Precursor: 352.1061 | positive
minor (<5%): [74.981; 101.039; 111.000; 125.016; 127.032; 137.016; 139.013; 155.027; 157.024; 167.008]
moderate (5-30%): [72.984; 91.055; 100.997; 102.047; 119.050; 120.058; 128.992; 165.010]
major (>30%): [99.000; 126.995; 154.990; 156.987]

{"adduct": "[M+H]+", "candidate_formulas": "C9H17F4N5O3S (0.0 ppm), C16H18ClN3O4 (+0.7 ppm), C15H18N3O5P (+1.2 ppm), C14H23ClNO5P (-4.0 ppm), C17H13N5O4 (+5.9 ppm); 95 CHNOPSFCl formulas within 10 ppm", "formula": "C16H18ClN3O4", "fragments": "165.010 C9H6ClO+, 154.990 C7H4ClO2+, 126.995 C6H4ClO+, 99.000 C5H4Cl+, 91.055 C7H7+", "diagnostic_ions": "125.016 = chlorobenzyl", "smiles": "Cc1noc(C2CC(O)CN2C(=O)c2ccc(Cl)cc2OCC)n1", "instrument": "Bruker timsTOF Pro 2", "collision_energy": "60 eV", "ccs": "180.2"}
